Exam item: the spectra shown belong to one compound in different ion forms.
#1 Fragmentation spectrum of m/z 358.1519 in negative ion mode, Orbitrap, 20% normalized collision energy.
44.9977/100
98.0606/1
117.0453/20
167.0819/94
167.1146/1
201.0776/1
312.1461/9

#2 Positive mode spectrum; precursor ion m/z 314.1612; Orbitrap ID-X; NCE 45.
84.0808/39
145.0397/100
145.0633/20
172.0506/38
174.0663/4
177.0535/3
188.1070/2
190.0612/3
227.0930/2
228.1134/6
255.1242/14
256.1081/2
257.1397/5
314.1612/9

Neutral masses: 313.1537 from 358.1519 as [M+HCOO]-; 313.1539 from 314.1612 as [M+H]+.
- Molecular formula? C16H19N5O2
- Major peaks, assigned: from the [M+H]+ precursor, 255.1242 C14H15N4O+, 228.1134 C13H14N3O+, 172.0506 C9H6N3O+, 145.0633 C8H7N3+, 84.0808 C5H10N+
- Which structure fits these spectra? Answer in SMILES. CNC(=O)C1CCCCN1C(=O)c1ccc(-n2cnnc2)cc1
